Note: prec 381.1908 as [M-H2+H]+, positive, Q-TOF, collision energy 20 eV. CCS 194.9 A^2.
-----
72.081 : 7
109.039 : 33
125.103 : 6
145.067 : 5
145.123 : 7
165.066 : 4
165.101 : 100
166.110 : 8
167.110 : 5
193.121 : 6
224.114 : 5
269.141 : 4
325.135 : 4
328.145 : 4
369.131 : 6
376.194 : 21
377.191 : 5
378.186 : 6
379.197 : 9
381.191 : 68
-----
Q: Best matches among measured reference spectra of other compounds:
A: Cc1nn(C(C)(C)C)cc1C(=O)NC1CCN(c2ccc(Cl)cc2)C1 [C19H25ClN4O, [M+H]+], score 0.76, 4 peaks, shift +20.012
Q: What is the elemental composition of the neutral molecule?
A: C21H26N4O3
Q: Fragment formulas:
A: 269.141 C15H17N4O+, 166.110 C9H14N2O+, 165.101 C9H13N2O+, 109.039 C5H5N2O+
Q: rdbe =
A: 11
Q: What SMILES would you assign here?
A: Cc1cc(C(=O)N2CCc3c(cccc3N3CCOC3=O)C2)nn1C(C)(C)C
